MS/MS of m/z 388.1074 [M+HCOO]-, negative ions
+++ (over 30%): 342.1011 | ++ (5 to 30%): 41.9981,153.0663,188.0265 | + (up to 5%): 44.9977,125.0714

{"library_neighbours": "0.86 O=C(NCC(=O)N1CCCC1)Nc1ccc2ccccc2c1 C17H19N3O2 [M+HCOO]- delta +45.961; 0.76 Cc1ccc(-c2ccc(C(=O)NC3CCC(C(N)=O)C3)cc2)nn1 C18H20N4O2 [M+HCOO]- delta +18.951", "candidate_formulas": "C18H18ClN3O2 (+1.3 ppm), C13H21ClF3N3S (-1.4 ppm), C16H17N5O2S (-3.2 ppm); 33 CHNOPSFCl formulas within 5 ppm", "formula": "C18H18ClN3O2", "fragments": "342.1011 C18H17ClN3O2-; 153.0663 C7H9N2O2-; 41.9981 CNO-", "neutral_losses": "CH2O2 (formic acid from the adduct) to 342.1011", "smiles": "c1ncc(C(=O)NCC(=O)NCC2CC2)cc1-c1ccc(Cl)cc1", "instrument": "Orbitrap ID-X", "collision_energy": "merged NCE 15/20/60"}
